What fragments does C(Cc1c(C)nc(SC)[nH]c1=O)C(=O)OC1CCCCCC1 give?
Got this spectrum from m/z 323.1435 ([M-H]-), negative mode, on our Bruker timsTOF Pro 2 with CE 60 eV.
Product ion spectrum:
strong (>30%): 167.0292 178.9916 181.0444 153.0126
medium (5-30%): 194.0158 166.0199 161.0354 149.0175 183.0614 209.0391 135.0539 137.0703 207.0227 91.0294
weak (<5%): 117.0453 111.0812
Collision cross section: 176.7
